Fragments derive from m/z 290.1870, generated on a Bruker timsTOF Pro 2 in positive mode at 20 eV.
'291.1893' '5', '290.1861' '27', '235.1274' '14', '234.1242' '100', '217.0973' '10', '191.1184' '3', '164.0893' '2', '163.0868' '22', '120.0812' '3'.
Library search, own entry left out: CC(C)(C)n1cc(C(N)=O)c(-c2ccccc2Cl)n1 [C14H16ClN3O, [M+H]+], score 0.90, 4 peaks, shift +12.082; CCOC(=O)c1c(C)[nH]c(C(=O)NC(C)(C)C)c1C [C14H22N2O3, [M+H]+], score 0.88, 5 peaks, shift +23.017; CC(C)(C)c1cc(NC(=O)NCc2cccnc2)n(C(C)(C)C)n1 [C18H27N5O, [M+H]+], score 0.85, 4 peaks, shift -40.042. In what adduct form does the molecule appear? [M+H]+. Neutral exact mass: 289.1790. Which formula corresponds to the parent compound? C16H23N3O2. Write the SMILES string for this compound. CN1CCC(Nc2ccc(C(=O)NC(C)(C)C)cc2)C1=O. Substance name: N-tert-butyl-4-[(1-methyl-2-oxopyrrolidin-3-yl)amino]benzamide.
